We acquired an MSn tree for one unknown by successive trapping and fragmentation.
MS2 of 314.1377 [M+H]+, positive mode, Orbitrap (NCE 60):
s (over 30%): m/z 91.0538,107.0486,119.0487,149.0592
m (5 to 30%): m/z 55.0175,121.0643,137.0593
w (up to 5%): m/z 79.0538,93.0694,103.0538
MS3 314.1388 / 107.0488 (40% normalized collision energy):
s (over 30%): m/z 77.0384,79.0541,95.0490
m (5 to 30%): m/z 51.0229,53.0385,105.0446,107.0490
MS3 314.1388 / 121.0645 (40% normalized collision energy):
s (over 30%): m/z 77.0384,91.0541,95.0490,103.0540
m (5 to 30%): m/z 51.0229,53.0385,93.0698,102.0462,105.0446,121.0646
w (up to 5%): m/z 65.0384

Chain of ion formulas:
C18H20NO4+, minus C11H13NO3 gives C7H7O+
C18H20NO4+, minus C10H11NO3 gives C8H9O+
Empirical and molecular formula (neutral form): C18H19NO4
Compound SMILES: C(CO)c1ccccc1C(=O)NCCc1ccc2c(c1)OCO2
